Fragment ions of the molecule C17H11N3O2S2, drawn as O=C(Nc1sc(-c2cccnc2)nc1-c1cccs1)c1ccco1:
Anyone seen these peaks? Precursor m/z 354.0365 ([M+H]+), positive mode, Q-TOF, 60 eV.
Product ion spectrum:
strong (>30%): 79.0429 [C5H5N+] 123.0146
medium (5-30%): 95.0137 [C5H3O2+] 105.0456 128.9836 200.0410 201.0492 214.0442
weak (<5%): 122.0063 149.0174 [C7H5N2S+] 168.0690 258.0154 [C12H8N3S2+]
